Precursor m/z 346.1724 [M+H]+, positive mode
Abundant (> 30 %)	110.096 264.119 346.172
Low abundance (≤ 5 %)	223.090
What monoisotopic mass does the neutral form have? 345.1653. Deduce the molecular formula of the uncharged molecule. C19H21F2N3O. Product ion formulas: 264.119 C15H16F2NO+, 110.096 C7H12N+. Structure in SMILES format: Cc1cnn(C2CC3CCC(C2)N3C(=O)Cc2ccc(F)cc2F)c1. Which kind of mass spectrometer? Orbitrap ID-X. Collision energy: NCE 20%.
